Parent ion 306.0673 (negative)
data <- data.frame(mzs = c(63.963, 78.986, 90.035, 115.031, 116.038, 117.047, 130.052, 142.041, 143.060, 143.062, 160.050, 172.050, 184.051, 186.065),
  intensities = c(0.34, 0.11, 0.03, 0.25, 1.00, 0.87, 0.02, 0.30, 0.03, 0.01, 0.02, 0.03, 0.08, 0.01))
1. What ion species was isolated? [M-H]-
2. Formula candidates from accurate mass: C12H11ClFN7 (-0.9 ppm), C12H13N5O3S (+2.2 ppm), C7H19FN3O5PS (-6.9 ppm); 59 CHNOPSFCl formulas within 10 ppm
3. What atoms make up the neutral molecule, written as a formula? C12H13N5O3S
4. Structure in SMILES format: O=C(NC1CCS(=O)(=O)C1)c1cccc(-n2cnnn2)c1
5. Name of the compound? N-(1,1-dioxo-1lambda6-thiolan-3-yl)-3-(1H-1,2,3,4-tetrazol-1-yl)benzamide
6. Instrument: Bruker timsTOF Pro 2
7. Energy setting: 60 eV
8. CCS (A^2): 170.8
